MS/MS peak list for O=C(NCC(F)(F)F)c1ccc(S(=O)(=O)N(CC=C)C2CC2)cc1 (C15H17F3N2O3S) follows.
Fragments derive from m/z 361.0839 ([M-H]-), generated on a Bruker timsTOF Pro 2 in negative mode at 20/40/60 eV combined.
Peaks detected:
mass/charge | int % | assignment
---: | ---: | ---:
361.084 | 100 | C15H16F3N2O3S-
341.078 | 8 | C15H15F2N2O3S-
225.998 | 10 | C9H5FNO3S-
201.041 | 51 | 
181.035 | 11 | 
178.031 | 12 | 
161.029 | 3 | 
158.025 | 3 | 
149.028 | 2 | 
139.994 | 7 | C6H4O2S-
130.030 | 2 | C8H4NO-
124.002 | 7 | C3HF3NO-
103.996 | 18 | C3F2NO-
76.033 | 3 | 
76.001 | 5 | C2F2N-
